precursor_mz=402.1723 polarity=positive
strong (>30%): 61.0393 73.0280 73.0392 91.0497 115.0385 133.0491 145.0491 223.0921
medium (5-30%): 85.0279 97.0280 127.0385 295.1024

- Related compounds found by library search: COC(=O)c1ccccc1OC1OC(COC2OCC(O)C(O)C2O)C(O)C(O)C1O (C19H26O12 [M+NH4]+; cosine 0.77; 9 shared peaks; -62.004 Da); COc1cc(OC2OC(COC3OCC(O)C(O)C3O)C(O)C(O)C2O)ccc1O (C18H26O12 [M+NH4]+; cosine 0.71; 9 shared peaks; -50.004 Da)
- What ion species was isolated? [M+NH4]+
- Formula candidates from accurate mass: C15H19ClF2N8 (-1.2 ppm), C13H24N2O11 (+1.2 ppm), C26H16N4 (+2.5 ppm), C18H26ClN2O3P (+4.0 ppm), C14H25FN2O7S (+4.7 ppm); 63 CHNOPSFCl formulas within 5 ppm
- Elemental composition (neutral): C13H24N2O11
- Exercise: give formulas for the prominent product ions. 223.0921 C7H15N2O6+; 145.0491 C6H9O4+; 133.0491 C5H9O4+; 115.0385 C5H7O3+; 91.0497 C2H7N2O2+; 73.0392 C2H5N2O+; 73.0280 C3H5O2+; 61.0393 CH5N2O+
- Translate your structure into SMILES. O(CC1OC(OCN=[N+](C)[O-])C(O)C(O)C1O)C1OCC(O)C(O)C1O
- Title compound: Macrozamin
- Organisms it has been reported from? Cycas revoluta, Cycas media
- MS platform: Orbitrap ID-X
- Energy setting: NCE 20
